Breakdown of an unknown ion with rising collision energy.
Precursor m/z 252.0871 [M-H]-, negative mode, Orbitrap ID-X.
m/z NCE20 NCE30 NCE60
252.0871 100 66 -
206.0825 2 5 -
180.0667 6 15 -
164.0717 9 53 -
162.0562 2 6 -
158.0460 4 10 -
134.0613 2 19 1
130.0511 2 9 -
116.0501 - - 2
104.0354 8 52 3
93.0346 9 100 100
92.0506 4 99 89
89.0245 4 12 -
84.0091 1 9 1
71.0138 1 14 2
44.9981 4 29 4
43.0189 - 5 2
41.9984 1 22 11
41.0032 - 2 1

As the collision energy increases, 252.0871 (C12H14NO5-) gives way to 93.0346 (C6H5O-) as the dominant ion.
fragments: 164.0717 C9H10NO2-, 134.0613 C8H8NO-, 104.0354 C3H6NO3-, 93.0346 C6H5O-, 89.0245 C3H5O3-, 71.0138 C3H3O2-, 44.9981 CHO2-, 41.9984 CNO-
formula: C12H15NO5
smiles: CC(Oc1ccccc1)C(=O)NCC(O)C(=O)O
